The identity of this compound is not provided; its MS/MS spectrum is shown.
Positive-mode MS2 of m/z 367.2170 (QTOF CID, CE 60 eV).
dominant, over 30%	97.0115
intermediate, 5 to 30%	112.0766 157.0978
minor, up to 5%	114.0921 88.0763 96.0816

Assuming [M+H]+, what neutral mass results? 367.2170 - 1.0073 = 366.2097 Da.
Formula: C18H30N4O2S, +2.1 ppm, RDBE 6 (one of 38 candidates at 10 ppm).
Interpretation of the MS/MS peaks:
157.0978 C7H13N2O2+, loss of C11H18N2S
114.0921 C6H12NO+, loss of C12H19N3OS
112.0766 C6H10NO+, loss of C12H21N3OS
97.0115 C5H5S+, loss of C13H26N4O2
Compound: 3-[(4-methylmorpholin-2-yl)methyl]-1-({1-[(thiophen-2-yl)methyl]piperidin-4-yl}methyl)urea. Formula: C18H30N4O2S. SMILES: CN1CCOC(CNC(=O)NCC2CCN(Cc3cccs3)CC2)C1.
